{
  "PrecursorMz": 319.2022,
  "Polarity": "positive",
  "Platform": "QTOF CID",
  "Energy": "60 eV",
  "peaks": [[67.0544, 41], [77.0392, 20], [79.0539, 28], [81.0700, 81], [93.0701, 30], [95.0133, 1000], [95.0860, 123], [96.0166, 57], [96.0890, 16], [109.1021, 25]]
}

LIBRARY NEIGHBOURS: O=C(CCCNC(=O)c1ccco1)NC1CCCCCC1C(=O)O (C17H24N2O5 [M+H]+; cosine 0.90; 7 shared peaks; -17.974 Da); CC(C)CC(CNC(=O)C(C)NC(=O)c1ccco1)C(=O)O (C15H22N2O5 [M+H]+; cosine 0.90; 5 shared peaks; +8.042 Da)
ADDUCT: [M+H-H2O]+
FORMULA: C18H28N2O4
GROUPS: amide, alcohol, furan
SMILES: CC(C)(C)C1CCC(O)(CNC(=O)CNC(=O)c2ccoc2)CC1
